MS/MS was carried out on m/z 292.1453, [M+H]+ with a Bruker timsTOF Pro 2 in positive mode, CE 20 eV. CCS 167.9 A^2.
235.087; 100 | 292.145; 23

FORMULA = C18H17N3O
GROUPS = amide, aniline nitrogen, nitrile, benzene ring
NAME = 2-{[(2-cyanophenyl)methyl]amino}-N-cyclopropylbenzamide
SMILES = N#Cc1ccccc1CNc1ccccc1C(=O)NC1CC1
